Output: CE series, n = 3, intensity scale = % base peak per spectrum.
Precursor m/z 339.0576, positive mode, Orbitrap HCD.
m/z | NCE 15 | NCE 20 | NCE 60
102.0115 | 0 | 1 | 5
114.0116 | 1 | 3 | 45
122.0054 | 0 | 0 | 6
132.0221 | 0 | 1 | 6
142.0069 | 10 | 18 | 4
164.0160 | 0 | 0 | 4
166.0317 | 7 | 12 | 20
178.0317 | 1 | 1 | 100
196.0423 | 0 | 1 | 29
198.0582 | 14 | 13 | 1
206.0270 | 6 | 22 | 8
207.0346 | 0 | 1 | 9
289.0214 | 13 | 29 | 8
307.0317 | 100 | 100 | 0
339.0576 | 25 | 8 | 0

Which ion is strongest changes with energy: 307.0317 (C12H11N4O2S2+) at the low end, 178.0317 (C9H8NOS+) at the high end.
{"adduct": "[M+H]+", "fragments": "307.0317 C12H11N4O2S2+; 289.0214 C12H9N4OS2+; 206.0270 C10H8NO2S+; 198.0582 C9H12NO2S+; 196.0423 C9H10NO2S+; 178.0317 C9H8NOS+; 166.0317 C8H8NOS+; 142.0069 C4H4N3OS+", "formula": "C13H14N4O3S2", "smiles": "COC(=O)c1c(NC(=O)CSc2ncn[nH]2)sc2c1CCC2"}
